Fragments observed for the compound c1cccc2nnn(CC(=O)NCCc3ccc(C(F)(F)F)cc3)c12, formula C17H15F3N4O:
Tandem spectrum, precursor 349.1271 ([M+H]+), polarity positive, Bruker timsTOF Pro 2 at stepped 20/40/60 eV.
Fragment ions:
77.039|33 C6H5+
120.056|33
127.036|44
133.045|236
153.052|1000
159.043|38 C8H6F3+
165.051|38
173.058|151 C9H8F3+
185.058|24
202.084|40 C10H11F3N+
253.114|22
329.122|286 C17H15F2N4O+
349.128|218 C17H16F3N4O+
